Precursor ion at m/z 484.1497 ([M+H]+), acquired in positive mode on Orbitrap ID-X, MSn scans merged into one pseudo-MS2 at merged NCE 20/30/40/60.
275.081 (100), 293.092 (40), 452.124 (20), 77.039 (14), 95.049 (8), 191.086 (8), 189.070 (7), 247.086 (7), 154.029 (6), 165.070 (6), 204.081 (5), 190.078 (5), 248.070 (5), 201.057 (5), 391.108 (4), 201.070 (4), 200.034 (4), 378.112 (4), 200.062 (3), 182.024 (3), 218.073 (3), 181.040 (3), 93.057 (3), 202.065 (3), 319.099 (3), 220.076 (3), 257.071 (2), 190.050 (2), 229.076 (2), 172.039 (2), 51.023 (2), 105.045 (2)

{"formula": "C27H21N3O6", "fragments": "452.124 C26H18N3O5+, 275.081 C17H11N2O2+, 247.086 C16H11N2O+, 182.024 C11H4NO2+, 154.029 C10H4NO+, 77.039 C6H5+", "smiles": "COC(=O)c1ccc(C(=O)OC)c(NC(=O)c2c(-c3ccccc3)c(-c3ccccc3)n[nH]c2=O)c1"}
